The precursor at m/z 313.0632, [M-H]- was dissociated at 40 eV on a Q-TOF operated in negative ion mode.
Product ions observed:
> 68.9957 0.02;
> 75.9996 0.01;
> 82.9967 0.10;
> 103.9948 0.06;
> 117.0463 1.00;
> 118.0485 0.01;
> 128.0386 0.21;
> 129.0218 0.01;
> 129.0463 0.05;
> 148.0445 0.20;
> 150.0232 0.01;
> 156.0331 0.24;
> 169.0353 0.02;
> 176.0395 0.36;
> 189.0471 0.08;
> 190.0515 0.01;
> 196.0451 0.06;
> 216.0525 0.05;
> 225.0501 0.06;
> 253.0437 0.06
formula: C14H13F3N2OS
smiles: O=C(NCC(F)(F)F)c1ccc(NCc2cccs2)cc1
